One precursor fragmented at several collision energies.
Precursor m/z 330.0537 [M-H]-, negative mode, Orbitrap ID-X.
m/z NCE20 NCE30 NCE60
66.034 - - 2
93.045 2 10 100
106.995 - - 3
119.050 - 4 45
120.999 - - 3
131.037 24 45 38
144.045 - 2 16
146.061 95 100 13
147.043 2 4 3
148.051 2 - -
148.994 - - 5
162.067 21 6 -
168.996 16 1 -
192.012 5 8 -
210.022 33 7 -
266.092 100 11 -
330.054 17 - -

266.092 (C15H12N3O2-) rules the low-energy spectrum, and 93.045 (C5H5N2-) rules the high-energy one.
1. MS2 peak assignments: 266.092 C15H12N3O2-, 210.022 C9H8NO3S-, 162.067 C8H8N3O-, 146.061 C9H8NO-, 131.037 C8H5NO-, 119.050 C8H7O-, 93.045 C5H5N2-
2. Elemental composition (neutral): C15H13N3O4S
3. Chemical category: Benzothiazines
4. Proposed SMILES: CN1C(C(=O)Nc2ccccn2)=C(O)c2ccccc2S1(=O)=O
5. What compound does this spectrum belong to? piroxicam
